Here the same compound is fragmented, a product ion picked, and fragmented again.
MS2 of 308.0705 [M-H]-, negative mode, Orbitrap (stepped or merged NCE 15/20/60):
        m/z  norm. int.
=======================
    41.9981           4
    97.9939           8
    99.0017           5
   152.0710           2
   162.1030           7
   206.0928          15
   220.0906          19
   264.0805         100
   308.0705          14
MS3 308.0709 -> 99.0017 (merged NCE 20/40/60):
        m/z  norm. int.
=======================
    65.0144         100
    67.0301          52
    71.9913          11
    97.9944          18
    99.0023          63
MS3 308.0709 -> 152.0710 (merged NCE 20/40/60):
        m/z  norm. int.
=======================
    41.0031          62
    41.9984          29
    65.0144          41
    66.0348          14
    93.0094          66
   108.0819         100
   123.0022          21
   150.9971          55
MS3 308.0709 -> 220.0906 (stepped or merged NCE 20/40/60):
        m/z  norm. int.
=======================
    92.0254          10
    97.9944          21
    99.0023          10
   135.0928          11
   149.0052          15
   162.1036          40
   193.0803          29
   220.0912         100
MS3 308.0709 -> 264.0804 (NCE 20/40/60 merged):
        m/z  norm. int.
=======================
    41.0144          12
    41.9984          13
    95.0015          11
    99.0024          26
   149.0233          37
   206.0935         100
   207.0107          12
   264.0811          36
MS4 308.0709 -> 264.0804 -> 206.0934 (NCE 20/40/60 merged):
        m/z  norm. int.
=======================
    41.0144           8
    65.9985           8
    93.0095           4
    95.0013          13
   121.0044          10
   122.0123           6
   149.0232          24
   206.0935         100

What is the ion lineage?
C13H14N3O4S- -(C2O4)-> C11H14N3S-
C13H14N3O4S- -(CO2)-> C12H14N3O2S- -(C2H2S)-> C10H12N3O2-
formula	C13H15N3O4S
smiles	CC(C)CC(NC(=O)c1cnc2sccn2c1=O)C(=O)O
